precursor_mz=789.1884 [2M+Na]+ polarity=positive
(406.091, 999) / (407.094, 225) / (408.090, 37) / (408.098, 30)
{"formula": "C18H19F2NO4S", "instrument": "Bruker timsTOF Pro 2", "collision_energy": "40 eV", "ccs": "262.4"}
